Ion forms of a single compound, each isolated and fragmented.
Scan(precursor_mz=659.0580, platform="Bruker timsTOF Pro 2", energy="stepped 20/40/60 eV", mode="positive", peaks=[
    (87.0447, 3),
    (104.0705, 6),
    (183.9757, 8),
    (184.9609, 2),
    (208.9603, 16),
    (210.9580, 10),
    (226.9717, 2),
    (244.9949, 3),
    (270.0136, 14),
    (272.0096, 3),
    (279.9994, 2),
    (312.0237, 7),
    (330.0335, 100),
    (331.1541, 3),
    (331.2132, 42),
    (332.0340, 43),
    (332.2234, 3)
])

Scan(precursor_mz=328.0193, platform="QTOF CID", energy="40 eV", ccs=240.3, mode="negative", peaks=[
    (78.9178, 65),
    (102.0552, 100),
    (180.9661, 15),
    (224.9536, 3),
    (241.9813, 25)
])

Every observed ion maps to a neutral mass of 329.0254 from 659.0580 as [2M+H]+; 329.0266 from 328.0193 as [M-H]-.
Q: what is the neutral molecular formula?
C13H16BrNO4
Fragment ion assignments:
from the [M-H]- precursor, 241.9813 C9H9BrNO2-, 224.9536 C9H6BrO2-, 180.9661 C8H6Br-, 102.0552 C4H8NO2-, 78.9178 Br-
Name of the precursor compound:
3-(3-bromophenyl)-3-(3-methoxypropanamido)propanoic acid
Can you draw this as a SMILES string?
COCCC(=O)NC(CC(=O)O)c1cccc(Br)c1
